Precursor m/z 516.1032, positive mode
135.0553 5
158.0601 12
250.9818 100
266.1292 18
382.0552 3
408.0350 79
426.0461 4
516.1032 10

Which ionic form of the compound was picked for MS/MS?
[M+H]+
What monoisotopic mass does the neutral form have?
515.0957
What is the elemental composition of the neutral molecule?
C26H22BrN5O2
Product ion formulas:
408.0350 C20H15BrN3O2+; 382.0552 C19H17BrN3O+; 266.1292 C16H16N3O+; 250.9818 C10H8BrN2O+; 158.0601 C10H8NO+; 135.0553 C7H7N2O+
Rings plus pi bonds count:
18
Translate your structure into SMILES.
C#CCN(Cc1cc2c(=O)nc(C)[nH]c2cc1Br)c1ccc(C(=O)NCc2cccnc2)cc1
Instrument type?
Orbitrap ID-X
Energy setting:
20% (normalized)
